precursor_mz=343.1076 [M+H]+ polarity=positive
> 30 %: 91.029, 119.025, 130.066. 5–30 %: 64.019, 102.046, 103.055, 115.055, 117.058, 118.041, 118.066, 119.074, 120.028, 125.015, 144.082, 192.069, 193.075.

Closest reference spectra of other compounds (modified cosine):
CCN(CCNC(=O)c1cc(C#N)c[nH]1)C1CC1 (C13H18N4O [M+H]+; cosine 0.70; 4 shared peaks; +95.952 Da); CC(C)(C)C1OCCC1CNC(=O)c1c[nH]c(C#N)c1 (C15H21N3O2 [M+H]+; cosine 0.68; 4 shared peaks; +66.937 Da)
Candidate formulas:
C16H15ClN6O (+2.2 ppm), C16H17F3N2OS (-3.1 ppm), C18H15FN2O4 (-3.7 ppm), C10H16F2N4O7 (+4.7 ppm), C17H18N4S2 (+8.9 ppm); 89 CHNOPSFCl formulas within 10 ppm
What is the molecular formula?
C16H15ClN6O
Annotate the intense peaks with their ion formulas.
130.066 C9H8N+, 125.015 C7H6Cl+, 103.055 C8H7+, 91.029 C5H3N2+, 64.019 C4H2N+
Substructure-indicative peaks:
125.015 = chlorobenzyl
Functional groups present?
amide; secondary amine; benzene ring; pyridine; piperazine; aryl chloride
Structure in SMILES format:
O=C(c1ccc2nnnn2c1)N1CCNC(c2ccc(Cl)cc2)C1
Instrument:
Bruker timsTOF Pro 2
CE:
60 eV
Collision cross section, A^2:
188.2
